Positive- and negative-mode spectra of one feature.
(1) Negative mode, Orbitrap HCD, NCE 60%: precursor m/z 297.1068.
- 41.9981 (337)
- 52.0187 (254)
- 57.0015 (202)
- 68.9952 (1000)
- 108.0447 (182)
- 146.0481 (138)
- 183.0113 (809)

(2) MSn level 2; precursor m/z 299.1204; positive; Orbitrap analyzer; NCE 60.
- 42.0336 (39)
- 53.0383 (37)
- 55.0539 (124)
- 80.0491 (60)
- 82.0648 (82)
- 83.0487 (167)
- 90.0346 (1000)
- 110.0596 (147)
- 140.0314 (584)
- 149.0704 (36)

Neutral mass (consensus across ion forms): 298.1141 from 297.1068 as [M-H]-, 298.1131 from 299.1204 as [M+H]+
formula	C11H17F3N2O4
fragments	from the [M-H]- precursor, 146.0481 C8H6N2O-, 68.9952 CF3-, 52.0187 C3H2N-, 41.9981 CNO-
smiles	COC1(C(=O)O)CCN(C(=O)N(C)CC(F)(F)F)CC1
